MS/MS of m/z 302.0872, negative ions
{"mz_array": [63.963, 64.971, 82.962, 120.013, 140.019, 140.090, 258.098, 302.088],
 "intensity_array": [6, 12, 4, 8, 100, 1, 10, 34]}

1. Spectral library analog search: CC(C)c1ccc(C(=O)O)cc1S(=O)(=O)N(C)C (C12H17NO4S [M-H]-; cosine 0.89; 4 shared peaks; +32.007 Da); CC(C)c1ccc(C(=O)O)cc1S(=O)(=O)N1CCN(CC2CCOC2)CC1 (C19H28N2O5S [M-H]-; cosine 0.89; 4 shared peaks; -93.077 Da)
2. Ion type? [M-H]-
3. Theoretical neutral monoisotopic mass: 303.0941
4. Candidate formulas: C13H18FNO4S (+1.4 ppm), C11H20F3NOS2 (+2.1 ppm), C7H22N5O2PS2 (-2.6 ppm); 44 CHNOPSFCl formulas within 10 ppm
5. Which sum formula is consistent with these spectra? C13H18FNO4S
6. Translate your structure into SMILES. c1(C(=O)O)ccc(C(C)C)c(S(=O)(=O)N(C)CCF)c1
7. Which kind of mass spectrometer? Bruker timsTOF Pro 2
8. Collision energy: 20/40/60 eV combined
9. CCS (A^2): 171.4
